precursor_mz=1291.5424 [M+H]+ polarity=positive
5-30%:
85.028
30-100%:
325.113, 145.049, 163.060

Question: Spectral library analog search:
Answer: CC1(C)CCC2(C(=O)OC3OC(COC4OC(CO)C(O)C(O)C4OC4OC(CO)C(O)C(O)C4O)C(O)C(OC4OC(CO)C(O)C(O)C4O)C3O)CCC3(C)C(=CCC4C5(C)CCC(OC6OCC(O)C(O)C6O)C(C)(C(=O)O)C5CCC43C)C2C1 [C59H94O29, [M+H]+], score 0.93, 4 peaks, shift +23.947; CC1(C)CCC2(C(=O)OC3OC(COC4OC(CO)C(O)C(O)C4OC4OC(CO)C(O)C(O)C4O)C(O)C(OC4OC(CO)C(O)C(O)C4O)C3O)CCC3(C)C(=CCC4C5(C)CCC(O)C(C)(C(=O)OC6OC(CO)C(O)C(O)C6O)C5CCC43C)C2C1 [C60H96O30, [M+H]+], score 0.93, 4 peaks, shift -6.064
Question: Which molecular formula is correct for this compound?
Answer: C56H90O33
Question: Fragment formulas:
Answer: 163.060 C6H11O5+, 145.049 C6H9O4+, 85.028 C4H5O2+
Question: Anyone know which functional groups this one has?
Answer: ester; alcohol; glycoside
Question: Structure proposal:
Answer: C=C1CC23CCC4C(C)(C(=O)OC5OC(CO)C(O)C(OC6OC(CO)C(O)C(O)C6O)C5OC5OC(CO)C(O)C(O)C5O)CCCC4(C)C2CCC1(OC1OC(CO)C(O)C(OC2OC(CO)C(O)C(O)C2O)C1OC1OC(CO)C(O)C(O)C1O)C3
Question: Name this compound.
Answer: Rebaudioside m
Question: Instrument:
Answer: Orbitrap ID-X
Question: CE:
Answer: NCE 20
